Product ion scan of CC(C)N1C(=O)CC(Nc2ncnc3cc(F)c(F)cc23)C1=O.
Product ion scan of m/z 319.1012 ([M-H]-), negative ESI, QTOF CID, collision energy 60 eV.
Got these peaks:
            MZ    Intensity %            Ion
--------------------------------------------
       113.015             27
       133.021             23
       138.017              7
       153.027            100
       165.027              3      C8H3F2N2-
       179.044             13      C9H5F2N2-
       180.039             19      C8H4F2N3-
       191.030             12
       204.038             10     C10H4F2N3-
Ion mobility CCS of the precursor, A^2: 170.7
